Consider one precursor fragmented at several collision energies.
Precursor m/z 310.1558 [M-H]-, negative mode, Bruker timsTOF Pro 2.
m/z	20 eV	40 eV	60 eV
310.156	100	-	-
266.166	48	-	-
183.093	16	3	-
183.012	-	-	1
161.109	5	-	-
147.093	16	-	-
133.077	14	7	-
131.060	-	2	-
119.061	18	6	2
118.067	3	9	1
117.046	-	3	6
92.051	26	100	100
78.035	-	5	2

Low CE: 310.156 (C18H20N3O2-) most intense. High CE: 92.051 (C6H6N-) most intense.
FRAGMENTS	266.166 C17H20N3-, 183.093 C12H11N2-, 147.093 C9H11N2-, 133.077 C8H9N2-, 119.061 C7H7N2-, 92.051 C6H6N-
FORMULA	C18H21N3O2
SMILES	CC1CN(Cc2ncccc2C(=O)O)CCN1c1ccccc1
